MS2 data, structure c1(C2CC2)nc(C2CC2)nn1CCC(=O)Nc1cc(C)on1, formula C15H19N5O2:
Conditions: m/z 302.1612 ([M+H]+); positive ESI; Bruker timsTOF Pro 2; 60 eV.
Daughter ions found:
strong (>30%): 99.056 150.103
medium (5-30%): 69.993 83.061 111.056 122.072 125.036
weak (<5%): 68.050 82.030 82.053 95.060
Ion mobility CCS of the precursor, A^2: 172.7
